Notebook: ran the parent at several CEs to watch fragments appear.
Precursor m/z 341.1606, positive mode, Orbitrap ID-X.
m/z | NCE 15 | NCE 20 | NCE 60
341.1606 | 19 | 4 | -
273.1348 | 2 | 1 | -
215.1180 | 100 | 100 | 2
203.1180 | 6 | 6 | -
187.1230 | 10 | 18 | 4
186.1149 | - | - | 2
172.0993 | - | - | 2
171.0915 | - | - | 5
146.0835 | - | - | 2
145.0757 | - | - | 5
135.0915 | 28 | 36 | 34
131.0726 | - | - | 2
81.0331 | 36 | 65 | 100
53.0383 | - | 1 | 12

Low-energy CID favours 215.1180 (C13H15N2O+), whereas high-energy CID favours 81.0331 (C5H5O+).
In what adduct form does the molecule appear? [M+H]+. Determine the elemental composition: C18H20N4O3. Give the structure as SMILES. Cc1cc(C(=O)N(Cc2cc(C3CC3)n(C)n2)Cc2ccco2)no1.
